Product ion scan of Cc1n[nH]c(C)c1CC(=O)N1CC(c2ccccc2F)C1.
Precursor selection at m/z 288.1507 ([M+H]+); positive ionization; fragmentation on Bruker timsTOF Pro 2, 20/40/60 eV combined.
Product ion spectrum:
HIGH at m/z 109.0767 288.1519 [C16H19FN3O+].
MID at m/z 109.0455 [C7H6F+] 137.0714 [C7H9N2O+] 152.0877 [C9H11FN+] 166.0982 [C8H12N3O+].
LOW at m/z 68.0504 [C4H6N+] 69.0578 [C4H7N+] 135.0611 [C9H8F+].
CCS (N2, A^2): 176.4
